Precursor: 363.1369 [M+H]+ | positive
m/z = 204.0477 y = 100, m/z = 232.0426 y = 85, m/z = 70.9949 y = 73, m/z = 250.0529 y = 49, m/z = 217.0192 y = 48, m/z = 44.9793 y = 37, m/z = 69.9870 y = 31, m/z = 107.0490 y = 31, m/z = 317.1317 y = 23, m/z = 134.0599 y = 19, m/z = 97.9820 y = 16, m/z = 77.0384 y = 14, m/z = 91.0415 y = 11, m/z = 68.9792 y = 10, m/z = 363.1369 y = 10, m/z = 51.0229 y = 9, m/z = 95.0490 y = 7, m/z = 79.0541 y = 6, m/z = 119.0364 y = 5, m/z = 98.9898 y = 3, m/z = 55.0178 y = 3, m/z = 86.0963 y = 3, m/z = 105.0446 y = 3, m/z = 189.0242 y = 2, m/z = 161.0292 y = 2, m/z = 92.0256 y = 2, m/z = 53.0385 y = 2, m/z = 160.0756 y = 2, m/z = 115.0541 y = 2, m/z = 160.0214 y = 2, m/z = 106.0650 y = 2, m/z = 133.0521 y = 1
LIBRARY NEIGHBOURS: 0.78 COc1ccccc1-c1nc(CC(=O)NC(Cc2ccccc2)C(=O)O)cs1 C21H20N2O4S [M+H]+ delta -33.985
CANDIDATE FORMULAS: C17H24ClFO5 (0.0 ppm), C18H22N2O4S (-1.1 ppm), C16H16F2N6O2 (-1.8 ppm), C19H23O5P (+3.6 ppm), C12H27ClN2O6S (+4.9 ppm); 55 CHNOPSFCl formulas within 5 ppm
FORMULA: C18H22N2O4S
SMILES: COc1ccccc1-c1nc(CC(=O)NC(CC(C)C)C(=O)O)cs1
INSTRUMENT: Orbitrap ID-X, MSn scans merged into one pseudo-MS2
COLLISION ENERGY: NCE 20/30/40/60 merged
